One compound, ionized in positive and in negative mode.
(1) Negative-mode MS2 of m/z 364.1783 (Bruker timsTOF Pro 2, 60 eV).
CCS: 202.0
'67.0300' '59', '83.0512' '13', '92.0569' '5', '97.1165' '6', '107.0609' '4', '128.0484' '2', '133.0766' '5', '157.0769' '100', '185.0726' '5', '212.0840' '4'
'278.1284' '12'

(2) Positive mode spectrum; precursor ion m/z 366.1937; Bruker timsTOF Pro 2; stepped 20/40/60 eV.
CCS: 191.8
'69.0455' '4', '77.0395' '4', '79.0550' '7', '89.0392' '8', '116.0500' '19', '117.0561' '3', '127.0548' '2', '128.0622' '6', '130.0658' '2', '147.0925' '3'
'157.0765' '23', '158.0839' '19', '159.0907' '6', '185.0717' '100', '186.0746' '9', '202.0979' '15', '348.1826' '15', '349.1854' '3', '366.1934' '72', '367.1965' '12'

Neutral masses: 365.1856 from 364.1783 as [M-H]-, 365.1864 from 366.1937 as [M+H]+.
Best-fit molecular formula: C20H23N5O2. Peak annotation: from the [M+H]+ precursor, 348.1826 C20H22N5O+, 185.0717 C11H9N2O+, 158.0839 C10H10N2+, 157.0765 C10H9N2+, 116.0500 C8H6N+. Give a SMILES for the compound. Cc1nnc2ccc(C(=O)NC3CC(Cn4cccn4)CC3O)cc2c1C. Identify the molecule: rac-N-[(1R,2R)-2-hydroxy-4-[(1H-pyrazol-1-yl)methyl]cyclopentyl]-3,4-dimethylcinnoline-6-carboxamide.
